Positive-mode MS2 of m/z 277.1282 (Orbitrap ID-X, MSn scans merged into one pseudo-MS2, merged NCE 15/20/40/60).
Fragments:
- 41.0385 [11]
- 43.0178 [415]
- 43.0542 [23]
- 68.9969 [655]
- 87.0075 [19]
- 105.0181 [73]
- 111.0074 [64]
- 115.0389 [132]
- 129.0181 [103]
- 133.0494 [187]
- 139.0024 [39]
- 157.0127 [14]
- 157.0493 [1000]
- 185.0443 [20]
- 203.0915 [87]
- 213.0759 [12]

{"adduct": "[M+H]+", "neutral_mass": "276.1209", "precursor_ion": "C12H21O7+", "fragments": "157.0493 C7H9O4+, 68.9969 C3HO2+, 43.0178 C2H3O+", "formula": "C12H20O7", "rdbe": "3", "class": "Tricarboxylic acids and derivatives", "groups": "ester; alcohol", "smiles": "CCOC(=O)CC(O)(CC(=O)OCC)C(=O)OCC", "name": "Triethyl"}
